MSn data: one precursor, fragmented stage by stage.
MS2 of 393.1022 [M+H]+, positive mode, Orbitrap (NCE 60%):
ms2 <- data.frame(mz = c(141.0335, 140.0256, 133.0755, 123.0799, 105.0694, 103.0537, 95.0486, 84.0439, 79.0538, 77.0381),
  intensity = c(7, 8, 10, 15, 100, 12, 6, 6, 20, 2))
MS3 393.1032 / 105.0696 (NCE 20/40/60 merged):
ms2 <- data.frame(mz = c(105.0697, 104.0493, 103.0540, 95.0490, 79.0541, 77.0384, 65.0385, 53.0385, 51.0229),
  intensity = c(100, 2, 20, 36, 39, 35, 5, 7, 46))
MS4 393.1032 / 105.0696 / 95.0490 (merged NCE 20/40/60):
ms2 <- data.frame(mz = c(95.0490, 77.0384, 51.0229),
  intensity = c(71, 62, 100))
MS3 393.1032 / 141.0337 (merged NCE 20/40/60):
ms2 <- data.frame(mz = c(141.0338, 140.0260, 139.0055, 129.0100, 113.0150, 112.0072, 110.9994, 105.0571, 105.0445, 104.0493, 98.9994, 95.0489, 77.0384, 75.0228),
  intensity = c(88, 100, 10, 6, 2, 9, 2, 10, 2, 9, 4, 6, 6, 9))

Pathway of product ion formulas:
C19H22ClN2O3S+, minus C11H13ClN2O3S gives C8H9+
C19H22ClN2O3S+, minus C9H17ClN2O2S gives C10H5O+
1. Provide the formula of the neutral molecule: C19H21ClN2O3S
2. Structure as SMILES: c1cc(N2CC(CNS(=O)(=O)c3ccc(C)cc3C)CC2=O)ccc1Cl
